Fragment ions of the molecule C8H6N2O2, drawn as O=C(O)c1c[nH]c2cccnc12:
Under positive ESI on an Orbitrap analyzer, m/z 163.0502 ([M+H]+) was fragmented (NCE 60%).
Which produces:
- S [30-100%]: 90.0335; 117.0444; 163.0501
- M [5-30%]: 63.0226; 108.0441; 135.0551; 145.0395
- W [0-5%]: 65.0382; 80.0491
